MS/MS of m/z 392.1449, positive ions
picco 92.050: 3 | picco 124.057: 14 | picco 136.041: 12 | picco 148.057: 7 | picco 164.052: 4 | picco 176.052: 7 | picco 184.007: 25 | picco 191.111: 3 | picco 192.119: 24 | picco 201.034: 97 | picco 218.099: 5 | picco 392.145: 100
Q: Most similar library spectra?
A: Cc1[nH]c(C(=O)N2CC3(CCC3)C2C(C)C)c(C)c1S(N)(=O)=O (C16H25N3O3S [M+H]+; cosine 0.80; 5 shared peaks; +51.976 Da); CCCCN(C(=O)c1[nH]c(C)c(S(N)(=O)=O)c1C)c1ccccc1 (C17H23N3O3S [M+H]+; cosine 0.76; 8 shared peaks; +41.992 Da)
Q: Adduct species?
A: [M+H]+
Q: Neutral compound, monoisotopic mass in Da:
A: 391.1366
Q: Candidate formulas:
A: C18H27ClFNO3S (-2.0 ppm), C19H22FN3O3S (+2.6 ppm), C21H23ClFNO3 (+6.6 ppm), C16H23F6NOS (-7.2 ppm); 121 CHNOPSFCl formulas within 10 ppm
Q: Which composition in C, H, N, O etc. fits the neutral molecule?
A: C19H22FN3O3S
Q: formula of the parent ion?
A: C19H23FN3O3S+
Q: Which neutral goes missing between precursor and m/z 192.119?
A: C7H8N2O3S
Q: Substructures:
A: amide; sulfonamide; benzene ring; aryl fluoride
Q: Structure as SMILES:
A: Cc1[nH]c(C(=O)N2CC3(CCCC3)c3cccc(F)c32)c(C)c1S(N)(=O)=O
Q: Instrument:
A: Bruker timsTOF Pro 2
Q: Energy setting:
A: 20/40/60 eV combined
Q: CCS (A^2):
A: 191.3
